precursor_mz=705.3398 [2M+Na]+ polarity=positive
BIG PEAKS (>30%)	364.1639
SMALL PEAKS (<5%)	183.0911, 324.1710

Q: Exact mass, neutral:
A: 341.1739
Q: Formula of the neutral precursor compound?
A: C19H23N3O3
Q: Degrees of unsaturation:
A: 10
Q: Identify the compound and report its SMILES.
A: O=C(c1ccc(C2(C#N)CC2)cc1)N1CCCC1(COC)C(=O)NC
Q: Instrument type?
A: Bruker timsTOF Pro 2
Q: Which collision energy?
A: 60 eV
Q: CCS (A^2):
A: 266.2
